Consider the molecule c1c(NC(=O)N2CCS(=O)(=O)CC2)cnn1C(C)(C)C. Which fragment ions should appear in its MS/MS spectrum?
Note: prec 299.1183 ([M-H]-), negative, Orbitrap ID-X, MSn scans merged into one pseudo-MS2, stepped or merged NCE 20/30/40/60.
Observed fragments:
63.962:1.00 = O2S-
134.028:0.70 = C4H8NO2S-
64.970:0.10 = HO2S-
81.033:0.07 = C3H3N3-
299.118:0.07 = C12H19N4O3S-
108.020:0.06 = C4H2N3O-
41.998:0.04 = CNO-
207.125:0.03 = C10H15N4O-
